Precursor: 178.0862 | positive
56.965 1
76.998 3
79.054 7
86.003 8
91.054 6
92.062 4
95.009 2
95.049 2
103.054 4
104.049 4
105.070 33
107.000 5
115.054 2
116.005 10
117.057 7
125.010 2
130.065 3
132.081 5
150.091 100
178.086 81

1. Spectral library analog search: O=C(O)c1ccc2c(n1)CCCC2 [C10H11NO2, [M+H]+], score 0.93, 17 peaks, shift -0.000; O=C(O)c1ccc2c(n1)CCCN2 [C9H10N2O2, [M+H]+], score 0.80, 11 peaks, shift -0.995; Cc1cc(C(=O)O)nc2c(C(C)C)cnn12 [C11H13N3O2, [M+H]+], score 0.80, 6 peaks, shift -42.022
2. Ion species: [M+H]+
3. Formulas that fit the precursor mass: C10H11NO2 (-0.3 ppm), C5H12ClN5 (+4.5 ppm)
4. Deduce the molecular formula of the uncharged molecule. C10H11NO2
5. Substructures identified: carboxylic acid, pyridine
6. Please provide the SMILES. O=C(O)c1cc2c(cn1)CCCC2
7. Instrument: Orbitrap ID-X
8. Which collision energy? NCE 20/30/45/60 merged
